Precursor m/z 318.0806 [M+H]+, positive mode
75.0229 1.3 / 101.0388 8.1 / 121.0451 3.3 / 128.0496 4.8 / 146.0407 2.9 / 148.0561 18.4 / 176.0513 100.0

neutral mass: 317.0731
candidate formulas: C16H13ClFN3O (+0.6 ppm), C16H15NO4S (+3.6 ppm), C9H18ClFN3O4P (+8.1 ppm), C11H19ClF2NO3P (-8.2 ppm), C12H19Cl2F2NO2 (-8.7 ppm); 56 CHNOPSFCl formulas within 10 ppm
formula: C16H13ClFN3O
fragments: 176.0513 C10H7FNO+; 148.0561 C9H7FN+; 128.0496 C9H6N+
smiles: Cn1cc(C(=O)NCc2ccc(Cl)cn2)c2cc(F)ccc21
name: N-[(5-chloropyridin-2-yl)methyl]-5-fluoro-1-methyl-1H-indole-3-carboxamide
instrument: Bruker timsTOF Pro 2
collision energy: 20/40/60 eV combined
ccs: 172.8
